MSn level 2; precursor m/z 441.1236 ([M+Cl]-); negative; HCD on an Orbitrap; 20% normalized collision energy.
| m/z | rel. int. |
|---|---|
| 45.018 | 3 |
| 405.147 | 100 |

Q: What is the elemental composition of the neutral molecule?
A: C24H18N6O
Q: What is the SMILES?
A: Cc1ccccc1C(=O)Nc1ccc(-c2ccc3nnc(-c4ccccn4)n3n2)cc1
